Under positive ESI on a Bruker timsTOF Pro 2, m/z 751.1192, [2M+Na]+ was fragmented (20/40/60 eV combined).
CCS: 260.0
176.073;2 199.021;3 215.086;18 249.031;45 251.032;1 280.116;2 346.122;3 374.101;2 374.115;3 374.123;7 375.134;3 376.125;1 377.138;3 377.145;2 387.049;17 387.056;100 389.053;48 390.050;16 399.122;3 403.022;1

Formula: C17H17ClN2O3S
Precursor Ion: C34H34Cl2N4NaO6S2+
Smiles: CC(=O)Nc1ccc(S(=O)(=O)N2CCC2c2ccc(Cl)cc2)cc1
